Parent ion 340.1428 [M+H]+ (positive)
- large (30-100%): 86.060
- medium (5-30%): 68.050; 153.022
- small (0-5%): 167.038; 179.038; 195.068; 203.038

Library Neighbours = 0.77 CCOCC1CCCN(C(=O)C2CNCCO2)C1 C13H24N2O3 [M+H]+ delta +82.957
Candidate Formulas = C16H22ClN3O3 (+1.6 ppm), C12H15F2N9O (-3.7 ppm), C13H26ClN3O3S (-8.3 ppm), C11H20ClF2N7O (-9.0 ppm); 49 CHNOPSFCl formulas within 10 ppm
Formula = C16H22ClN3O3
Fragments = 167.038 C8H8ClN2+; 153.022 C7H6ClN2+; 86.060 C4H8NO+; 68.050 C4H6N+
Smiles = CC(=O)N1CC(O)CC1C(=O)Nc1cc(Cl)ccc1NCCC
Instrument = Bruker timsTOF Pro 2
Collision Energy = 60 eV
Ccs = 179.6
